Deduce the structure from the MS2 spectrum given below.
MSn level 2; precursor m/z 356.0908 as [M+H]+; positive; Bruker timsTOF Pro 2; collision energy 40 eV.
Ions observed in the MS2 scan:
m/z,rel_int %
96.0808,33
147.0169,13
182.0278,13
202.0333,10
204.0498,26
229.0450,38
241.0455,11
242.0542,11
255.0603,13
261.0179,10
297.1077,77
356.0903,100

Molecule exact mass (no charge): 355.0827
What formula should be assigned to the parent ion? C13H13F3N7S+
Suggest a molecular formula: C13H12F3N7S
Structure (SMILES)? FC(F)(F)c1cc(Sc2nnc3n2CCCCC3)n2ncnc2n1
